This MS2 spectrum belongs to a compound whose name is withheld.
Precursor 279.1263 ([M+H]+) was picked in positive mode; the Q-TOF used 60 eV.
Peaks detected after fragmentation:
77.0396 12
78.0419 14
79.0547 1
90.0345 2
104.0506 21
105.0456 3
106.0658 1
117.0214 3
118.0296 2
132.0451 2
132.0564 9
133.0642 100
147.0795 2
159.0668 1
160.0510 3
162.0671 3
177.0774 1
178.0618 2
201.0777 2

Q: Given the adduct [M+H]+, what is the neutral mass? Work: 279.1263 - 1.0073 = 278.1190 Da.
Of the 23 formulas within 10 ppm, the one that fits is C13H15FN4O2 (+4.0 ppm, RDBE 8).
Fragment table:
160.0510 C8H6N3O+, loss of C5H10FNO
104.0506 C4H7FNO+, loss of C9H9N3O
The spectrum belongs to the C13H15FN4O2 compound Cn1nnc2ccc(C(=O)N3CC(F)CC3CO)cc21.
